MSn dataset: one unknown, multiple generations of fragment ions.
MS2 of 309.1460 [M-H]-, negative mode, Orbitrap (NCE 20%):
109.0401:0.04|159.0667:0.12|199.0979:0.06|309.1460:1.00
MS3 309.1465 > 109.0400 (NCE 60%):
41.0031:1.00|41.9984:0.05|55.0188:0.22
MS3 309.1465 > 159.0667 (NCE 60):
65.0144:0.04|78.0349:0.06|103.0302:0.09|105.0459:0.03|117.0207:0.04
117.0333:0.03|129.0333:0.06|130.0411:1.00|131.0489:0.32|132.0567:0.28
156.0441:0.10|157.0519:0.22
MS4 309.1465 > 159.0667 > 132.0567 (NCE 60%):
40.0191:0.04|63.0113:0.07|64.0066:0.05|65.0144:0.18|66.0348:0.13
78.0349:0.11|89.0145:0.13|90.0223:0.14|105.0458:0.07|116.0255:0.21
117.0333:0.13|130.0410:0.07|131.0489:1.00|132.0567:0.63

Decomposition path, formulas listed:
C16H17N6O- -(C11H12N4)-> C5H5N2O-
C16H17N6O- -(C8H10N2O)-> C8H7N4- -(CHN)-> C7H6N3-
Formula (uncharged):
C16H18N6O
In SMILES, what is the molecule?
Cc1ccc(=O)n(CC2CN(c3ncnc4cc(C)[nH]c34)C2)n1
